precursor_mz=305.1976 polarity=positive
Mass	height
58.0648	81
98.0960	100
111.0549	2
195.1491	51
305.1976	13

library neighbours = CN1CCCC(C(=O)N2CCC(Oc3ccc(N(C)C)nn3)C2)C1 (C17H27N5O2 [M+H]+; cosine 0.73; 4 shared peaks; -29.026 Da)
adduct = [M+H]+
neutral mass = 304.1899
candidate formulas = C16H24N4O2 (+1.3 ppm), C13H25FN4O3 (-2.5 ppm), C11H25ClN8 (+4.1 ppm); 7 CHNOPSFCl formulas within 5 ppm
formula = C16H24N4O2
smiles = Cc1cnc(OC2CCN(CC3CC(=O)N(C)C3)CC2)nc1
instrument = Orbitrap ID-X
collision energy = NCE 20
